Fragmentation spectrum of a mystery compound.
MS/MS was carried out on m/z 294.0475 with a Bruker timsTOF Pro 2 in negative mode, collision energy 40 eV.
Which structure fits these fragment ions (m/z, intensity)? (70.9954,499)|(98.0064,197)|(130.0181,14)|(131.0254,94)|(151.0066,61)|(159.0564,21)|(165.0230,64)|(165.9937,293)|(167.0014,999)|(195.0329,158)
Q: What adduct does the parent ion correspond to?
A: [M-H]-
Q: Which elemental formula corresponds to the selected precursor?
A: C13H13ClN3OS-
Q: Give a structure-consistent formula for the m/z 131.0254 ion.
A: C7H3N2O-
Q: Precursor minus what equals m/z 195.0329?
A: C4H5NS
Q: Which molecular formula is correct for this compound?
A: C13H14ClN3OS
Q: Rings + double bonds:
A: 8
Q: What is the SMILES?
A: CCNc1ccc(Cl)cc1NC(=O)c1scnc1C
